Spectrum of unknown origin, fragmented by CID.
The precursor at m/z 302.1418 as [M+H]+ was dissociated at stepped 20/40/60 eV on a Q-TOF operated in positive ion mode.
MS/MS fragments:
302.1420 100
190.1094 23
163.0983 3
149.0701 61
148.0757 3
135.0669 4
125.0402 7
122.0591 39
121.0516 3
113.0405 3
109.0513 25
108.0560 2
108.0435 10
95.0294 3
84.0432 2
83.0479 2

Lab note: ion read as [M+H]+, so M = 302.1418 - 1.0073 = 301.1345 Da.
Exam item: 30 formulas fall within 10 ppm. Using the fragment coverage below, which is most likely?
C12H17F2N5O2 -1.7 ppm, 100%
C15H16FN5O +2.1 ppm, 100%
C14H20FNO5 +6.6 ppm, 100%
No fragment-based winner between C15H16FN5O and C12H17F2N5O2; C15H16FN5O is assigned (+2.1 ppm, RDBE 10).
What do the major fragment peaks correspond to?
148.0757 C9H10NO+, loss of C6H7FN4
135.0669 C6H7N4+, loss of C9H10FNO
125.0402 C7H6FO+, loss of C8H11N5
113.0405 C6H6FO+, loss of C9H11N5
95.0294 C6H4F+, loss of C9H13N5O
Fragment-to-structure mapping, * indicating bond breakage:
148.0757 *NCC(C)Oc1cccc(*)c1
135.0669 *c1cc(C)nc2ncnn12
125.0402 *C(*)Oc1cccc(F)c1
113.0405 *Oc1cccc(F)c1
Formula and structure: C15H16FN5O; Cc1cc(NCC(C)Oc2cccc(F)c2)n2ncnc2n1
